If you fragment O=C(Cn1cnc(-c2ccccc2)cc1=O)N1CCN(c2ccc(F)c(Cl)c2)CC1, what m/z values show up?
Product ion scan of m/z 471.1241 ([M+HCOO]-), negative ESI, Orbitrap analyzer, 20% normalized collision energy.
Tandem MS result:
major (> 30 %):
44.998
moderate (5–30 %):
425.118 [C22H19ClFN4O2-], 185.071
